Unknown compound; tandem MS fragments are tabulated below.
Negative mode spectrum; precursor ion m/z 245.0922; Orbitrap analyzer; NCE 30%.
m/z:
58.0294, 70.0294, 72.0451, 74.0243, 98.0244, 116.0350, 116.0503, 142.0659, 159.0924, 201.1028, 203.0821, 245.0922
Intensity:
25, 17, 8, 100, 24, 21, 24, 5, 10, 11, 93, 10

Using [M-H]-, the arithmetic 245.0922 + 1.0073 gives 246.0995 Da for M.
Searched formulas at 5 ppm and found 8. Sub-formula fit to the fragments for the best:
C7H15N6O2P +0.3 ppm, 91%
C8H14F4N2O2 +1.4 ppm, 44%
C13H14N2O3 -3.9 ppm, 100%
Under C13H14N2O3, m/z 116.0350 reads as C4H6NO3-; under C7H15N6O2P it has no valid formula.
C13H14N2O3 was retained as the molecular formula: -3.9 ppm, RDBE 8, best fragment agreement.
Assign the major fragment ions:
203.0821 C11H11N2O2-, loss of ketene (C2H2O)
116.0503 C8H6N-, loss of C5H7NO3
98.0244 C4H4NO2-, loss of C9H9NO
74.0243 C2H4NO2-, loss of C11H9NO; glycinate
58.0294 C2H4NO-, loss of C11H9NO2
The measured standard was N-Acetyl-DL-tryptophan (C13H14N2O3), SMILES CC(=O)NC(Cc1c[nH]c2ccccc12)C(=O)O.
